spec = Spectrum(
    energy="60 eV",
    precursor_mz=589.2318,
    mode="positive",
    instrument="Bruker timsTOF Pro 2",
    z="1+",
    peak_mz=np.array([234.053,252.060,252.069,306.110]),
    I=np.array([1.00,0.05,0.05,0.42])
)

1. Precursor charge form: [2M+Na]+
2. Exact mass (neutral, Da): 283.1208
3. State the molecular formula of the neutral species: C17H17NO3
4. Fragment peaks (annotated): 306.110 C17H17NNaO3+; 234.053 C13H9NNaO2+
5. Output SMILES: C=CCCOC(=O)c1cc(-c2ccccc2)c(C)[nH]c1=O
6. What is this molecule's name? but-3-en-1-yl 6-methyl-2-oxo-5-phenyl-1,2-dihydropyridine-3-carboxylate
